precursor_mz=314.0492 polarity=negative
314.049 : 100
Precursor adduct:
[M-H]-
Formula:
C16H13NO4S
How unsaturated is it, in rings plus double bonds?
11
Name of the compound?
methyl 1,1-dioxo-4-phenyl-2H-1lambda6,2-benzothiazine-3-carboxylate
In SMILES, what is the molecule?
COC(=O)C1=C(c2ccccc2)c2ccccc2S(=O)(=O)N1
MS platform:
Orbitrap ID-X
Which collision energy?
NCE 20
